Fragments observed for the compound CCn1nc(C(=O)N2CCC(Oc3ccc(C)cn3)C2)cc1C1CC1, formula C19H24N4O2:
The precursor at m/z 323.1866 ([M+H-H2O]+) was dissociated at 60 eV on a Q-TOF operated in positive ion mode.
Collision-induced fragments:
30-100% at m/z 116.050, 132.045.
5-30% at m/z 77.040, 89.039, 102.047, 131.061, 255.150.
0-5% at m/z 78.035, 97.102, 102.035, 104.050.
CCS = 194.1
